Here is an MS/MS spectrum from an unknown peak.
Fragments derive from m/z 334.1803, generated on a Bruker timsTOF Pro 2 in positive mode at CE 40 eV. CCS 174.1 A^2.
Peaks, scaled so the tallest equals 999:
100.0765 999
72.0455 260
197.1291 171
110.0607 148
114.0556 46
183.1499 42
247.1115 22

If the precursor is [M+H]+, then M = 334.1803 - 1.0073 = 333.1730 Da.
Of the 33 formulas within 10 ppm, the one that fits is C14H27N3O4S (+2.4 ppm, RDBE 3).
Breaking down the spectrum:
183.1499 C10H19N2O+, loss of C4H9NO3S
110.0607 C6H8NO+, loss of C8H20N2O3S
100.0765 C5H10NO+, loss of C9H18N2O3S
72.0455 C3H6NO+, loss of C11H22N2O3S
Substructure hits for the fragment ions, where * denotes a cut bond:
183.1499 *C1CCCN(C(=O)N(CC)CC)C1
110.0607 *C(=O)N1CCCC(*)C1
100.0765 *C(=O)N(CC)CC
Note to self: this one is C1C(S(=O)(=O)N2CCOCC2)CCCN1C(=O)N(CC)CC, C14H27N3O4S.
